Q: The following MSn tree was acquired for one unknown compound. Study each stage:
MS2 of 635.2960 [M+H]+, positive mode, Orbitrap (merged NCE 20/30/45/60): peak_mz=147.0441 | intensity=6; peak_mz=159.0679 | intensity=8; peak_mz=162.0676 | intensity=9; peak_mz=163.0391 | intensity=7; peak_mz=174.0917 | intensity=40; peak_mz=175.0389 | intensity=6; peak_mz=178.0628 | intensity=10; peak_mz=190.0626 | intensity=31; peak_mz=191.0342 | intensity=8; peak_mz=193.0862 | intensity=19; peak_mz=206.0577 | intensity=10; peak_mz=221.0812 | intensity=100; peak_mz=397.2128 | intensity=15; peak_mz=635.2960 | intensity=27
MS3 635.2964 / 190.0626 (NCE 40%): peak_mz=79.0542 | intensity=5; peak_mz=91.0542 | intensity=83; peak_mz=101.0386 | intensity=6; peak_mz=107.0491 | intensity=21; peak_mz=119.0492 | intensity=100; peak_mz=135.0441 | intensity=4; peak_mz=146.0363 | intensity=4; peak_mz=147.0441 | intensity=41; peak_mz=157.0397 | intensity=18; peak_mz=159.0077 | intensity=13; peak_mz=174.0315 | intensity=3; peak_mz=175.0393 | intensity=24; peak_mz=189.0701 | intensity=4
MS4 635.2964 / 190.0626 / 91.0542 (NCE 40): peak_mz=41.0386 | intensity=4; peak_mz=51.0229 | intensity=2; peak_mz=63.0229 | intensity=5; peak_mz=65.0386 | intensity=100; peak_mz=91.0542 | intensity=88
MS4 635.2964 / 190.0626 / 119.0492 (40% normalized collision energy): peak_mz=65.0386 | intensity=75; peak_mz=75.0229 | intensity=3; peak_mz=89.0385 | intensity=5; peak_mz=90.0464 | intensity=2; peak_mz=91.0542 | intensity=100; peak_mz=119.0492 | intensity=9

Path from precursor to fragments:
C35H43N2O9+, minus C24H33N2O6 gives C11H10O3+, minus C4H3O3 gives C7H7+
C35H43N2O9+, minus C24H33N2O6 gives C11H10O3+, minus C3H3O2 gives C8H7O+
Top-ranked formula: C35H42N2O9
What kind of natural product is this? Alkaloids / Tryptophan alkaloids
What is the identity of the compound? rescinnamine
Q: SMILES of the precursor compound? COC(=O)C1C2CC3c4[nH]c5cc(OC)ccc5c4CCN3CC2CC(OC(=O)C=Cc2cc(OC)c(OC)c(OC)c2)C1OC
Has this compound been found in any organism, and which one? Rauvolfia serpentina, Vinca major, Rauvolfia mannii, among others
